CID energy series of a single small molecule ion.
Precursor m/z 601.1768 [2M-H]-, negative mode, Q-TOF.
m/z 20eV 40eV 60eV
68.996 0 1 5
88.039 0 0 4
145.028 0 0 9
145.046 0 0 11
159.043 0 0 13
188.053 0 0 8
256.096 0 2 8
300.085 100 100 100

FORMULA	C14H14F3NO3
SMILES	CC(NC(=O)C1CC1c1ccccc1C(F)(F)F)C(=O)O
